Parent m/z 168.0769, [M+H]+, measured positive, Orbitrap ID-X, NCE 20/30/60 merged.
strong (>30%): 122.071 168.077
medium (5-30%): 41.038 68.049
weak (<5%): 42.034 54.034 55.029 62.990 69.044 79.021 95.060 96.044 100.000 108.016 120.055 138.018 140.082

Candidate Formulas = C7H9N3O2 (+0.9 ppm)
Formula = C7H9N3O2
Fragments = 122.071 C6H8N3+; 41.038 C3H5+
Neutral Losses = CH2O2 (formic acid (or H2O + CO)) to 122.071
Groups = carboxylic acid
Smiles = n1cnc2n1CCCC2C(=O)O
